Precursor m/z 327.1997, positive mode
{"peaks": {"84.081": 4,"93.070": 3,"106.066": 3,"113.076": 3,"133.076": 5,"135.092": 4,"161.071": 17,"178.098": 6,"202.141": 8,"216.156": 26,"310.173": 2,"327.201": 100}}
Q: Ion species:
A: [M+H]+
Q: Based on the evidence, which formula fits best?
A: C16H24F2N4O
Q: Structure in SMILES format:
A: NC(=O)c1cn[nH]c1C1CCCCN1CC1CCC(F)(F)CC1
Q: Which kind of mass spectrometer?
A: Bruker timsTOF Pro 2
Q: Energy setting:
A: stepped 20/40/60 eV
Q: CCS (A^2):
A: 175.8
